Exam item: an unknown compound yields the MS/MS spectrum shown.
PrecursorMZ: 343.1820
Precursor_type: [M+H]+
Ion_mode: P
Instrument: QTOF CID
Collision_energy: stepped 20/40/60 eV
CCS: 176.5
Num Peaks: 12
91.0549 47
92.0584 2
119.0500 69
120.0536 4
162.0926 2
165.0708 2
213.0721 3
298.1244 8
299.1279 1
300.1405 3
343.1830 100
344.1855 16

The [M+H]+ assignment implies a neutral mass of 343.1820 - 1.0073 = 342.1747 Da.
Accurate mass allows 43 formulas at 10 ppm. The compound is C20H23FN2O2 (+1.1 ppm, 10 rings plus double bonds).
Diagnostic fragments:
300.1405 C18H19FNO2+, loss of C2H5N
298.1244 C18H17FNO2+, loss of dimethylamine or ethylamine (C2H7N)
Matched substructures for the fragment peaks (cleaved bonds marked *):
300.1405 *Cc1cccc(C(=O)N2CC(O)CC2c2ccc(F)cc2)c1
298.1244 *Cc1cccc(C(=O)N2CC(O)CC2c2ccc(F)cc2)c1
The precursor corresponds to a C20H23FN2O2 species with structure CN(C)Cc1cccc(C(=O)N2CC(O)CC2c2ccc(F)cc2)c1.
